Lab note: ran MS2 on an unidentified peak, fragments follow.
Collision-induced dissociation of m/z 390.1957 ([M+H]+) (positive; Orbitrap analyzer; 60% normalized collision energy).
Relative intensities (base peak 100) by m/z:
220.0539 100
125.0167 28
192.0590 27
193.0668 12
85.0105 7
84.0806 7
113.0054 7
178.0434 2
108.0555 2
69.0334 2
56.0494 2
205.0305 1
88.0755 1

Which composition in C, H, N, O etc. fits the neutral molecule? C19H27N5O2S. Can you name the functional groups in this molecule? amide; tertiary amine; piperidine; morpholine; pyrazole; thiazole. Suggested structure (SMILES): C1(N2CCOCC2)CCN(C(=O)Cc2sc(-c3ccn(C)n3)nc2C)CC1.
